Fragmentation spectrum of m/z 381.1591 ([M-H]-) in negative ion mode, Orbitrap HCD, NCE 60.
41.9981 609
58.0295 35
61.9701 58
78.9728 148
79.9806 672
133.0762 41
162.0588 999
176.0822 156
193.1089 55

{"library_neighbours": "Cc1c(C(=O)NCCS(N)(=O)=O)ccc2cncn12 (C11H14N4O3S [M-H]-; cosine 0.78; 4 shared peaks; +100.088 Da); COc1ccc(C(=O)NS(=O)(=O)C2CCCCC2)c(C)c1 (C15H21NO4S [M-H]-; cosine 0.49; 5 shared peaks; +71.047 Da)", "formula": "C17H26N4O4S", "precursor_ion": "C17H25N4O4S-", "groups": "amide; sulfonamide; pyrazole", "smiles": "CC(=O)NCC1CCn2ncc(C(=O)NS(=O)(=O)C3CCCCC3)c2C1"}
